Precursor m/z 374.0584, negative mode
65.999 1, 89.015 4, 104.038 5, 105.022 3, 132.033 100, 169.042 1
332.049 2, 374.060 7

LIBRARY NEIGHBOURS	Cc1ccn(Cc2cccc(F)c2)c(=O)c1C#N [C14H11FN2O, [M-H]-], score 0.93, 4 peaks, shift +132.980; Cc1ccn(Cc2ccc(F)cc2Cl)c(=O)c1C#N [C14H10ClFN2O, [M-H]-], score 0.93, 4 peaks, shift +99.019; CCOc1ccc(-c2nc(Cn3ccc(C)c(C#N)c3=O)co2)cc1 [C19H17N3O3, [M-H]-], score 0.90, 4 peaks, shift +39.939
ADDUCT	[M-H]-
FORMULA	C18H12F3N3OS
FRAGMENTS	132.033 C7H4N2O-, 104.038 C6H4N2-, 89.015 C5HN2-
GROUPS	nitrile; benzene ring; pyridine; thiazole; trifluoromethyl
SMILES	c1(Cn2ccc(C)c(C#N)c2=O)csc(-c2ccc(C(F)(F)F)cc2)n1
INSTRUMENT	Bruker timsTOF Pro 2
COLLISION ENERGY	40 eV
CCS	191.1
